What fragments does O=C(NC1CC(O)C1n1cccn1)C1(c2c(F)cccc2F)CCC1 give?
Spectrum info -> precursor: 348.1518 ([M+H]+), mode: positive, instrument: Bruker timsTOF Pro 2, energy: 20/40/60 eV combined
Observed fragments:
abundant (30-100%)	127.036 [C7H5F2+] 167.067 [C10H9F2+] 348.153 [C18H20F2N3O2+]
less abundant (5-30%)	139.036 [C8H5F2+]
low abundance (0-5%)	137.071 [C7H9N2O+] 147.061 [C10H8F+] 330.142 [C18H18F2N3O+]
Ion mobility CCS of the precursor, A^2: 172.1
